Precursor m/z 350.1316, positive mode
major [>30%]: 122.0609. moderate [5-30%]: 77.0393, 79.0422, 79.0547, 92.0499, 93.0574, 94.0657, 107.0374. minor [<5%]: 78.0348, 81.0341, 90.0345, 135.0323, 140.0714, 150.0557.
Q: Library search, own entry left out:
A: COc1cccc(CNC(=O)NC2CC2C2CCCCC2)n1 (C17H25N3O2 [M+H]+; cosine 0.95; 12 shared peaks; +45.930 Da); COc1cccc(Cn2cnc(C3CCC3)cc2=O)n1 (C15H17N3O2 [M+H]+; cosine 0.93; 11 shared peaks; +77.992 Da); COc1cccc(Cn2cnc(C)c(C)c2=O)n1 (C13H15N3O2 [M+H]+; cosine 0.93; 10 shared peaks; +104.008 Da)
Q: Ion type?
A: [M+H]+
Q: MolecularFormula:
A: C17H17F2N3O3
Q: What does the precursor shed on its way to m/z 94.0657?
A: C11H10F2N2O3
Q: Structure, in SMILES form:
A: COc1cccc(CC(=O)N(C)CC(=O)Nc2cc(F)cc(F)c2)n1
Q: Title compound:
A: N-(3,5-difluorophenyl)-2-[2-(6-methoxypyridin-2-yl)-N-methylacetamido]acetamide
Q: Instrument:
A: Bruker timsTOF Pro 2
Q: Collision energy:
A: 60 eV
Q: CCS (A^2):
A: 181.4
